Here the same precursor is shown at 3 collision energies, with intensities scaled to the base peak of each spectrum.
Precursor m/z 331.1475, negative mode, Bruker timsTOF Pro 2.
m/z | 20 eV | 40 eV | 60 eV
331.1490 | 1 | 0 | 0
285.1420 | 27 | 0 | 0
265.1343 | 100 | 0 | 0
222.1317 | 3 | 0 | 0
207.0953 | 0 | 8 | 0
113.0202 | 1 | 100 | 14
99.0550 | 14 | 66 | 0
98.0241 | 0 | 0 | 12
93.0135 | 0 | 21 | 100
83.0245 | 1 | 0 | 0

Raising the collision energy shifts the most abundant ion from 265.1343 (C14H18FN2O2-) to 93.0135 (C6H2F-).
Q: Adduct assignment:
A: [M+HCOO]-
Q: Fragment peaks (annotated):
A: 285.1420 C14H19F2N2O2-, 265.1343 C14H18FN2O2-, 113.0202 C6H3F2-, 99.0550 C4H7N2O-, 98.0241 C4H4NO2-, 93.0135 C6H2F-
Q: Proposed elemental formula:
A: C14H20F2N2O2
Q: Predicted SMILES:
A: CC(O)CNC(=O)NC(c1ccc(F)cc1F)C(C)C
